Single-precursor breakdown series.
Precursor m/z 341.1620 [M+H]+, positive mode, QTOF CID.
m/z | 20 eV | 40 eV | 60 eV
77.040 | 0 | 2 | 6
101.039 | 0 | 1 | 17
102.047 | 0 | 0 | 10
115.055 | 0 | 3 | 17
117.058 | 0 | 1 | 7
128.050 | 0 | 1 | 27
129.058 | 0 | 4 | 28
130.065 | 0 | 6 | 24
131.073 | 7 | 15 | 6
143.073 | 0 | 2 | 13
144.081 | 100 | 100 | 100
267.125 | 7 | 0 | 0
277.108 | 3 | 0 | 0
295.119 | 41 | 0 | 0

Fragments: 295.119 C16H15N4O2+; 144.081 C10H10N+; 143.073 C10H9N+; 131.073 C9H9N+; 130.065 C9H8N+; 129.058 C9H7N+; 128.050 C9H6N+; 115.055 C9H7+
Formula: C18H20N4O3
Smiles: C#Cc1cccc(N(C)CC(=O)Nc2c(C(=O)OCC)cnn2C)c1
